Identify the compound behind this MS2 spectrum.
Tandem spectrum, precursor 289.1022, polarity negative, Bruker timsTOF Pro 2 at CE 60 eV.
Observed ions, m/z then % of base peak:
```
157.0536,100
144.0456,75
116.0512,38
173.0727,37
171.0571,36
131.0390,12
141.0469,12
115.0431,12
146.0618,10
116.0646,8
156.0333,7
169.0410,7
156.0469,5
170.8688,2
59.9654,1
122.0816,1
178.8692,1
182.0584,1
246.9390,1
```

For [M-H]- the neutral molecule weighs 289.1022 + 1.0073 = 290.1095.
Elemental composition C15H18N2O2S (+2.0 ppm, RDBE 8), picked from 37 formulas within 10 ppm.
Fragment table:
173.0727 C10H9N2O-, loss of C5H8OS
171.0571 C10H7N2O-, loss of C5H10OS
157.0536 C10H7NO-, loss of C5H10NOS
144.0456 C9H6NO-, loss of C6H11NOS
116.0512 C8H6N-, loss of C7H11NO2S
With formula C15H18N2O2S, the structure that explains the spectrum is CSC(C)CC(=O)NCc1cc(=O)[nH]c2ccccc12.
